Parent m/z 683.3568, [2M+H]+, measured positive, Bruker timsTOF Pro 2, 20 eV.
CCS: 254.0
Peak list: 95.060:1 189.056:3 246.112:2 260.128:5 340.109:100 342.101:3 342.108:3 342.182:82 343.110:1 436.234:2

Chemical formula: C19H23N3O3. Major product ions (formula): 342.182 C19H24N3O3+, 260.128 C15H18NO3+. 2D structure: c1(CN(C(=O)C2=Cc3cccc(OC)c3OC2)C(C)C)cnn(C)c1.
